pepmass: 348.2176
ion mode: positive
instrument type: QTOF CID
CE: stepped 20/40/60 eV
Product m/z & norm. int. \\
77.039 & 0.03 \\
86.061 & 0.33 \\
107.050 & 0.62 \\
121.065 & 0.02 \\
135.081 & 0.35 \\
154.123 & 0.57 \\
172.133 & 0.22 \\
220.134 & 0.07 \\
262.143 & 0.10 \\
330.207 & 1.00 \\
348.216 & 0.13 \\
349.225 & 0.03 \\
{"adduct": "[M+H]+", "neutral_losses": "H2O (water) to 330.207", "formula": "C20H29NO4", "smiles": "CCOc1ccc(CCC(=O)N2CCOCC2C2CCCC2O)cc1"}
